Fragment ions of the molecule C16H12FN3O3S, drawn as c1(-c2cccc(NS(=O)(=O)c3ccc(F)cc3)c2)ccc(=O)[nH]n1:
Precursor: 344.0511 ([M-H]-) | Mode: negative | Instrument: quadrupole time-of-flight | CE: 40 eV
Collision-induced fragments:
111.0253 7
158.9922 9
185.0593 38
186.0672 100
210.0720 7
278.0738 13
280.0910 29
344.0511 67
CCS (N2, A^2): 177.9
